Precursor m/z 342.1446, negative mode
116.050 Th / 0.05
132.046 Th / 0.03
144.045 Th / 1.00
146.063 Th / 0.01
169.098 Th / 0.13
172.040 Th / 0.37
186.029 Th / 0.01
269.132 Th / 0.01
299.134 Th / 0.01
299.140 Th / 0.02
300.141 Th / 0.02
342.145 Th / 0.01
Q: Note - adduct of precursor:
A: [M-H]-
Q: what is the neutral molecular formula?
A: C18H21N3O4
Q: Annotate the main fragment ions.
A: 172.040 C10H6NO2-, 169.098 C8H13N2O2-, 144.045 C9H6NO-, 116.050 C8H6N-
Q: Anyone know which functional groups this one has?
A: amide, lactam, benzene ring, pyrrolidine
Q: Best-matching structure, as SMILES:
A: NC(=O)C12CCOCC1CN(C(=O)CN1C(=O)Cc3ccccc31)C2
Q: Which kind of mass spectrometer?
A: Bruker timsTOF Pro 2
Q: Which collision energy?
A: 40 eV
Q: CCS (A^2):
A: 203.7
